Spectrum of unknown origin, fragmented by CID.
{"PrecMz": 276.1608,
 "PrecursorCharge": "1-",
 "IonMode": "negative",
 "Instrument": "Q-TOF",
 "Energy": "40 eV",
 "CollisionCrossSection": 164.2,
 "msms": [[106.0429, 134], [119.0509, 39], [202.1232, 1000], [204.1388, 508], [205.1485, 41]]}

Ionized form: [M-H]-. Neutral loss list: C3H6O2 (C3H6O2 (methyl acetate or propionic acid)) to 202.1232. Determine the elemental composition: C16H23NO3. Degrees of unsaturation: 6. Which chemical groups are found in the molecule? carboxylic acid, phenol, tertiary amine, benzene ring, piperidine. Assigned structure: O=C(O)CCN1CCC(CCc2ccc(O)cc2)CC1. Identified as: 3-{4-[2-(4-hydroxyphenyl)ethyl]piperidin-1-yl}propanoic acid.
